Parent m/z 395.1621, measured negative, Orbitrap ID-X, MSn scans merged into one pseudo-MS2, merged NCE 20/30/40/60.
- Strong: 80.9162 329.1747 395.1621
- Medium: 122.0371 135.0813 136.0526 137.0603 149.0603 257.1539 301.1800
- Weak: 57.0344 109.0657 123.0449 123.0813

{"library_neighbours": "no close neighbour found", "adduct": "[M+Cl]-", "candidate_formulas": "C14H25FN6O4 (+1.6 ppm), C15H21FN10 (-2.1 ppm), C21H28O5 (-2.7 ppm), C14H28N6O3S (-4.6 ppm); 25 CHNOPSFCl formulas within 5 ppm", "formula": "C21H28O5", "fragments": "329.1747 C20H25O4-; 301.1800 C19H25O3-; 257.1539 C17H21O2-; 149.0603 C9H9O2-; 137.0603 C8H9O2-; 136.0526 C8H8O2-; 135.0813 C9H11O-; 122.0371 C7H6O2-", "np_class": "Terpenoids / Steroids", "groups": "ketone; alcohol; steroid-type tetracycle", "smiles": "CC12CCC(=O)C=C1CCC1C2C(=O)CC2(C)C1CCC2(O)C(=O)CO", "name": "cortisone"}
